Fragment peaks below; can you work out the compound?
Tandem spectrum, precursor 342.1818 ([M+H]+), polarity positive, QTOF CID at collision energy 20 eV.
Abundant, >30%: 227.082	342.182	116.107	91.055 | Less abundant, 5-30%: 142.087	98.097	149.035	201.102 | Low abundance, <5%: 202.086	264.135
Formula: C19H23N3O3
Smiles: CC(O)C1CCN(C(=O)Nc2ccnc(OCc3ccccc3)c2)C1
